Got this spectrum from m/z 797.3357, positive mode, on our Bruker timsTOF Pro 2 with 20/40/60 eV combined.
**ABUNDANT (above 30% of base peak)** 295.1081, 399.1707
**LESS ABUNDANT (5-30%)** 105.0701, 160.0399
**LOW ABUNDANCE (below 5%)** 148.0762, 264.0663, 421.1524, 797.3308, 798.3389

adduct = [2M+H]+
formula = C25H22N2O3
smiles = CC(c1ccccc1)N(C)C(=O)c1ccc(CN2C(=O)c3ccccc3C2=O)cc1
